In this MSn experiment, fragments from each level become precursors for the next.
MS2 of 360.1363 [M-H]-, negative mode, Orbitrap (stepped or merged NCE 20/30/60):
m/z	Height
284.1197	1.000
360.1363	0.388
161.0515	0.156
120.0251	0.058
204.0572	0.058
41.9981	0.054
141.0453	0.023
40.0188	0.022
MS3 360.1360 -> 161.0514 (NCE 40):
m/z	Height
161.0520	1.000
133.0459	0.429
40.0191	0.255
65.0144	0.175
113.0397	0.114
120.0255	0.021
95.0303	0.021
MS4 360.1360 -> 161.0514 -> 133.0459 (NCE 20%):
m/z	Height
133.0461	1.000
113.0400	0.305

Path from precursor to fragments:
C18H19FN3O4- -(C9H13NO4)-> C9H6FN2- -(N2)-> C9H6F-
Q: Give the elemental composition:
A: C18H20FN3O4
Q: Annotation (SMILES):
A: COCC1(C(=O)O)CCN(C(=O)c2cc(-c3ccc(F)cc3)n[nH]2)CC1
